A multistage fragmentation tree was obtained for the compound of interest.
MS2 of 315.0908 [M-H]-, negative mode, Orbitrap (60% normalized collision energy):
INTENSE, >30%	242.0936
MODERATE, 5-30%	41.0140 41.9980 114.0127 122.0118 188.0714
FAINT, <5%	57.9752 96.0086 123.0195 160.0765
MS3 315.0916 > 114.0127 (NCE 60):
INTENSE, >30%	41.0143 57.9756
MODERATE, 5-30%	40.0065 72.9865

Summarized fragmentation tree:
C15H15N4O2S- -(C12H11NO2)-> C3H4N3S-
FORMULA: C15H16N4O2S
SMILES: Cc1nnc(NC(=O)C2CC(=O)N(Cc3ccccc3)C2)s1
